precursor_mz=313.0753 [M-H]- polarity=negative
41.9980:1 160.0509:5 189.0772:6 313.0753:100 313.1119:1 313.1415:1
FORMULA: C15H14N4O2S
FRAGMENTS: 189.0772 C9H9N4O-, 160.0509 C8H6N3O-
SMILES: O=C(Cc1cccs1)N1CCc2nc3cc[nH]n3c(=O)c2C1
INSTRUMENT: Orbitrap ID-X
COLLISION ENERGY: NCE 20%
